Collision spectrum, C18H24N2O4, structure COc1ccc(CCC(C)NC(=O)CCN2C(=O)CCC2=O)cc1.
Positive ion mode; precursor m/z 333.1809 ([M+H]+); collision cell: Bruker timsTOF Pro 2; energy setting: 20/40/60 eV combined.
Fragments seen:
strong (>30%): 121.0654 154.0508 333.1817
medium (5-30%): 180.1393 126.0556 112.0400 77.0386 163.1126 91.0546
weak (<5%): 78.0461 84.0445 171.0774 100.0395
CCS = 173.5
